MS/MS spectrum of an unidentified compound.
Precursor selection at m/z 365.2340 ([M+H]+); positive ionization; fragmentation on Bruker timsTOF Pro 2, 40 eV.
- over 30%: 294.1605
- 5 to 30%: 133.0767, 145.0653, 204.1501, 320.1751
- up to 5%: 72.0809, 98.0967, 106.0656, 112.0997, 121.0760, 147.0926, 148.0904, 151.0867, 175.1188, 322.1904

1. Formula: C22H28N4O
2. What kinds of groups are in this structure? amide, tertiary amine, aniline nitrogen, benzene ring, pyridine, piperazine
3. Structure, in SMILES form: C(=O)(NCc1ccc(N2CCN(CC)CC2)nc1)c1ccc2c(c1)CCC2
